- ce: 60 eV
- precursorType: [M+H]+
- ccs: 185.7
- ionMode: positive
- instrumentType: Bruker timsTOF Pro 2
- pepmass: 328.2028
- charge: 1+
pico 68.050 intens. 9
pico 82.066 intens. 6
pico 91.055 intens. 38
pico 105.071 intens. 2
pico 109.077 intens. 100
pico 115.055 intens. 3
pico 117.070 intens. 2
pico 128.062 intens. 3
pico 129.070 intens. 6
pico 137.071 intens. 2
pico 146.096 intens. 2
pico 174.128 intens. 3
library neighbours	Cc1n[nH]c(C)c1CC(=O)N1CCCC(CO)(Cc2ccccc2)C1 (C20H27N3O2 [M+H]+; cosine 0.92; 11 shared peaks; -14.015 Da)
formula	C19H25N3O2
fragments	109.077 C6H9N2+; 91.055 C7H7+; 68.050 C4H6N+
smiles	Cc1n[nH]c(C)c1CC(=O)N1CCCC(CO)(c2ccccc2)C1
name	2-(3,5-dimethyl-1H-pyrazol-4-yl)-1-[3-(hydroxymethyl)-3-phenylpiperidin-1-yl]ethan-1-one
